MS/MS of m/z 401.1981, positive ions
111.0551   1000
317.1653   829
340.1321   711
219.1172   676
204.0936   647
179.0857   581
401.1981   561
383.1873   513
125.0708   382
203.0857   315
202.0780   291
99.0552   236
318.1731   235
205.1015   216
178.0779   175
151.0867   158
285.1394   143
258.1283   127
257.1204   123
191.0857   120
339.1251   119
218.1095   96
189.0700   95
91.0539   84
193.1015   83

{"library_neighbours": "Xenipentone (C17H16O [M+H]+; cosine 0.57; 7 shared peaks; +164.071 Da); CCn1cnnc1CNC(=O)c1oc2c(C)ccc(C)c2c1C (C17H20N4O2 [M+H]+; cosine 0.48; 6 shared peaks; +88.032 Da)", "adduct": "[M+H]+", "formula": "C24H24N4O2", "smiles": "Cc1[nH]nc2c1C(c1cc(CO)cc(-c3ccccc3)c1)(C(C)C)C(C#N)=C(N)O2", "name": "SHIN1", "instrument": "Orbitrap ID-X, MSn scans merged into one pseudo-MS2", "collision_energy": "merged NCE 20/30/40/60"}
